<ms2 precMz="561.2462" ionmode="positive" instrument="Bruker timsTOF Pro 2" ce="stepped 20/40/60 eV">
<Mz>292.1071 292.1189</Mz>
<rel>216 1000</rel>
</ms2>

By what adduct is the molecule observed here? [2M+Na]+
Neutral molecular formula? C14H15N5O
What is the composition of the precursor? C28H30N10NaO2+
